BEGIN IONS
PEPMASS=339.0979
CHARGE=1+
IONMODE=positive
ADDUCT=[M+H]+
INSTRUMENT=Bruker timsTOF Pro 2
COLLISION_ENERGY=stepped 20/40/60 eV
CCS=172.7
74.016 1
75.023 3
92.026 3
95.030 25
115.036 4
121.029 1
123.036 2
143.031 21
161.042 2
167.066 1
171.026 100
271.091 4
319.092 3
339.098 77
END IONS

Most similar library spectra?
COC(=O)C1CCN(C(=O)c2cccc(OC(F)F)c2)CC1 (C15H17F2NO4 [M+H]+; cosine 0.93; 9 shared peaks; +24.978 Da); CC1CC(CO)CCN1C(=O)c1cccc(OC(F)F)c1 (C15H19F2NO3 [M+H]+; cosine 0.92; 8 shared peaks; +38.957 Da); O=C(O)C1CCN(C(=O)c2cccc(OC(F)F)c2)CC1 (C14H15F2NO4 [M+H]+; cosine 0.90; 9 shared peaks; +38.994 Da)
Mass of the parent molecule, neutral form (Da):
338.0901
Formula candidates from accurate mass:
C16H16F2N2O2S (+1.7 ppm), C13H15ClN6O3 (+3.6 ppm), C8H20F2N4O4S2 (+3.6 ppm); 97 CHNOPSFCl formulas within 10 ppm
Best-fit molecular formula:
C16H16F2N2O2S
Product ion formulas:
143.031 C7H5F2O+; 115.036 C6H5F2+; 75.023 C6H3+
Fragment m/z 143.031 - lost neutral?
C9H12N2OS
Annotated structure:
O=C(c1cccc(OC(F)F)c1)N1CCC(c2nccs2)CC1
Putative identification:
1-[3-(difluoromethoxy)benzoyl]-4-(1,3-thiazol-2-yl)piperidine
